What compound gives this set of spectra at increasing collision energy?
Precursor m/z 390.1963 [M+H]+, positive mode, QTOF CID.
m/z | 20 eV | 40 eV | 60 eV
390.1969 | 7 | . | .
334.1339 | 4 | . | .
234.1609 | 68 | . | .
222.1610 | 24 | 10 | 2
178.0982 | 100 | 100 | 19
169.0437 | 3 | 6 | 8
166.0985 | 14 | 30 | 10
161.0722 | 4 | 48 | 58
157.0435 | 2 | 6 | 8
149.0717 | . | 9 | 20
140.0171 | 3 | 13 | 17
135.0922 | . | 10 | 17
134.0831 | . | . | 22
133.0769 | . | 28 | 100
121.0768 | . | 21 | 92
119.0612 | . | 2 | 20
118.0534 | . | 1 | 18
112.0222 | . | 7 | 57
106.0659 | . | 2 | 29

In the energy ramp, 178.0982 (C9H12N3O+) starts as the base peak and 133.0769 (C8H9N2+) ends as it.
Molecular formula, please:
C19H27N5O2S
What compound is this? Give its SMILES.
CC(C)(C)N1C(=O)CC(CNC(=O)c2cnc(CC)s2)C1c1cnn(C)c1
